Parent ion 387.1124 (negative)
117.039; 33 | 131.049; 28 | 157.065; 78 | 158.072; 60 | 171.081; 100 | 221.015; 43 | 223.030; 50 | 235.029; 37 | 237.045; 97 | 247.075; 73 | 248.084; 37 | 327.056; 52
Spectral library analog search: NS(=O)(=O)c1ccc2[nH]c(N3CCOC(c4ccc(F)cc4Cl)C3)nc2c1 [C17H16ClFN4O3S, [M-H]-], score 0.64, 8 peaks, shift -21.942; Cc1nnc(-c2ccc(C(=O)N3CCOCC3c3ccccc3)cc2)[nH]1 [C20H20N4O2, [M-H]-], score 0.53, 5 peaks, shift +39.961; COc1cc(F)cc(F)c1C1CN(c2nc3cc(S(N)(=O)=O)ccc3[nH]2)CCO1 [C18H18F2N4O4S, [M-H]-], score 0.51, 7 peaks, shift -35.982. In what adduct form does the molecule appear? [M-H]-. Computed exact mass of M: 388.1205. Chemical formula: C18H20N4O4S. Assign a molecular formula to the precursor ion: C18H19N4O4S-. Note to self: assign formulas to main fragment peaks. 327.056 C15H11N4O3S-, 237.045 C9H9N4O2S-, 235.029 C9H7N4O2S-, 223.030 C8H7N4O2S-, 221.015 C8H5N4O2S-, 158.072 C9H8N3-, 131.049 C9H7O-. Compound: 2-[2-(4-methoxyphenyl)morpholin-4-yl]-1H-1,3-benzodiazole-5-sulfonamide. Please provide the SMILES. COc1ccc(C2CN(c3nc4cc(S(N)(=O)=O)ccc4[nH]3)CCO2)cc1. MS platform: Bruker timsTOF Pro 2. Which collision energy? 60 eV. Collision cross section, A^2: 200.8.
